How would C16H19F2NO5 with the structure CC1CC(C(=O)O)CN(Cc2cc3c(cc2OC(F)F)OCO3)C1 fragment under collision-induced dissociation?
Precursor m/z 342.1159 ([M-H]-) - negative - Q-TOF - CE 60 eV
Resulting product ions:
big peaks [over 30%]: [108.0224, 121.0292]
mid-size peaks [5 to 30%]: [93.0351, 136.0172, 137.0244, 142.0876, 150.0347]
CCS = 179.8
